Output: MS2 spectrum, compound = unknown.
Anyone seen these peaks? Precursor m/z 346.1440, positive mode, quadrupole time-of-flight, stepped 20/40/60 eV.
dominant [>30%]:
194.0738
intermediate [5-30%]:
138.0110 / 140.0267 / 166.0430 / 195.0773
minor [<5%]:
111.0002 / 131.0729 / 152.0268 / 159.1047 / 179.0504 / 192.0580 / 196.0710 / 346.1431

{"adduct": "[M+H]+", "neutral_mass": "345.1356", "fragments": "194.0738 C11H13ClN+, 166.0430 C9H9ClN+, 140.0267 C7H7ClN+, 138.0110 C7H5ClN+", "formula": "C17H20ClN5O", "rdbe": "10", "smiles": "CN(C(=O)c1nccnc1N)C1CCN(c2ccc(Cl)cc2)CC1", "name": "3-amino-N-[1-(4-chlorophenyl)piperidin-4-yl]-N-methylpyrazine-2-carboxamide"}
